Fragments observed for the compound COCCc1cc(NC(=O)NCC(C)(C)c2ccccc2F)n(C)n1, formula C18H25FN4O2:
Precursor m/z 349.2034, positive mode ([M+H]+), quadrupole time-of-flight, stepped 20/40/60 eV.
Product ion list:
(80.051 5.3), (83.062 4.1) [C4H7N2+], (95.062 4.4), (107.061 3.9), (124.088 69.0), (150.067 48.6), (156.114 27.6) [C7H14N3O+], (168.119 2.2) [C10H15FN+], (182.093 34.0) [C8H12N3O2+], (317.178 4.6) [C17H22FN4O+]
(349.204 100.0) [C18H26FN4O2+]
CCS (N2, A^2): 187.8
